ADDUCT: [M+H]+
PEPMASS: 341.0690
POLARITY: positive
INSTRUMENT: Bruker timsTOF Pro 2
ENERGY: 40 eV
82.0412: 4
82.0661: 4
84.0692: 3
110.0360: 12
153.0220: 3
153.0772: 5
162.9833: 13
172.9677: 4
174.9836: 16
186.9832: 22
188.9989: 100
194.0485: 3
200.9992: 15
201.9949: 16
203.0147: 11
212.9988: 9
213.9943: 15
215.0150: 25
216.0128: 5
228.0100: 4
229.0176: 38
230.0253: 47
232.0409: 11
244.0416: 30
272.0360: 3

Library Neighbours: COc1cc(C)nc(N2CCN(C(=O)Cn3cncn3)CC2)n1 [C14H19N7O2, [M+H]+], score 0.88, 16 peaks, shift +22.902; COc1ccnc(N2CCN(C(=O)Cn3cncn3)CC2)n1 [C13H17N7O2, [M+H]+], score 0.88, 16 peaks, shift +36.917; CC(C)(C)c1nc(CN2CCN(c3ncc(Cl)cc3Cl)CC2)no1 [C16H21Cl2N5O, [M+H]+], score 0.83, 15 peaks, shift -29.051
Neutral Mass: 340.0606
Formula: C13H14Cl2N6O
Fragments: 244.0416 C10H12Cl2N3+; 230.0253 C9H10Cl2N3+; 215.0150 C9H9Cl2N2+; 188.9989 C7H7Cl2N2+; 186.9832 C7H5Cl2N2+
Rdbe: 9
Smiles: O=C(Cn1cncn1)N1CCN(c2ncc(Cl)cc2Cl)CC1
